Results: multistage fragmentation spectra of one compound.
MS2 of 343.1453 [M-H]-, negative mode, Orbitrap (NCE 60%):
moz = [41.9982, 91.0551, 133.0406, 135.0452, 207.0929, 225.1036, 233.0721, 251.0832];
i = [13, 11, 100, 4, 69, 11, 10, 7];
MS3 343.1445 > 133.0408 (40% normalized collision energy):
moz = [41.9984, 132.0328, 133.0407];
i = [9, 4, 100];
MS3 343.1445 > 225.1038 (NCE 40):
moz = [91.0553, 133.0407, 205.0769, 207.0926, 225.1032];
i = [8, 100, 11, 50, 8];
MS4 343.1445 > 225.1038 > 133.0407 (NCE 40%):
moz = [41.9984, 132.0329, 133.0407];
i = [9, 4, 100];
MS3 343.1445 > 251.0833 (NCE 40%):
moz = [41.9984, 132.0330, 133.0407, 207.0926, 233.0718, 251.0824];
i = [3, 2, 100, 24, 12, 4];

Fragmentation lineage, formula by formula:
C22H19N2O2- -(C15H14O)-> C7H5N2O-
C22H19N2O2- -(C8H6O)-> C14H13N2O- -(C7H8)-> C7H5N2O-
C22H19N2O2- -(C7H8)-> C15H11N2O2-
1. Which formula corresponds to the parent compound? C22H20N2O2
2. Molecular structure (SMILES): Cc1ccccc1C(=O)Nc1ccccc1NC(=O)c1ccccc1C
